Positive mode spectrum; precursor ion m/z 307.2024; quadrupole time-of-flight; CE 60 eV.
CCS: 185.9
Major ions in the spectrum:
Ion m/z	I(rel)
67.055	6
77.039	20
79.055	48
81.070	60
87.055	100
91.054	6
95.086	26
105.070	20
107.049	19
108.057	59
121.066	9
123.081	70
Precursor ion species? [M+H]+
Which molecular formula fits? C17H26N2O3
Formula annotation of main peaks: 123.081 C8H11O+; 108.057 C7H8O+; 87.055 C3H7N2O+; 81.070 C6H9+; 79.055 C6H7+
Identify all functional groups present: alcohol; urea; benzene ring
Translate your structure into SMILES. Cc1cc(C)cc(OCCNC(=O)NC2CCC(O)CC2)c1
